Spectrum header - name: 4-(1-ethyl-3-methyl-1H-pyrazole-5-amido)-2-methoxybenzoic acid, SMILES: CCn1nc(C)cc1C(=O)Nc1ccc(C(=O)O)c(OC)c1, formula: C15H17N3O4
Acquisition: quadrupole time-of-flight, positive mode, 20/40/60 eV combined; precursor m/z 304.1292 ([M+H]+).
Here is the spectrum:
(83.061 0.036),
(107.037 0.024),
(109.040 1.000),
(111.092 0.051),
(137.071 0.086),
(150.055 0.344),
(258.088 0.056),
(286.119 0.396),
(304.130 0.577)
